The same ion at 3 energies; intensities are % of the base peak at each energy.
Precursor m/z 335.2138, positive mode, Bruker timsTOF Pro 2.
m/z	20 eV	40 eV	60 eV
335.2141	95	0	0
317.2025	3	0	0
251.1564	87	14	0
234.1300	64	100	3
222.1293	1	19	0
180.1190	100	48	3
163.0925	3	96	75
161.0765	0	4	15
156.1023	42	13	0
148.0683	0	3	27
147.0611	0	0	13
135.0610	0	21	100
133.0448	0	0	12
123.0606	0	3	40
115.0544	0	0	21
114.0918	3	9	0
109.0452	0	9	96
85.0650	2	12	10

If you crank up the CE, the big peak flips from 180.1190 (C11H15FN+) to 135.0610 (C9H8F+).
Which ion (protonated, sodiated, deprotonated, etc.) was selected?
[M+H]+
Major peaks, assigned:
251.1564 C14H20FN2O+; 234.1300 C14H17FNO+; 222.1293 C13H17FNO+; 180.1190 C11H15FN+; 163.0925 C11H12F+; 161.0765 C11H10F+; 156.1023 C8H14NO2+; 148.0683 C10H9F+
Molecular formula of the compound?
C19H27FN2O2
Identify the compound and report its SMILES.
CC(C)CC(=O)NCCC(=O)N1CCC(C)C1c1cccc(F)c1
Which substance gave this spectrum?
N-{3-[2-(3-fluorophenyl)-3-methylpyrrolidin-1-yl]-3-oxopropyl}-3-methylbutanamide
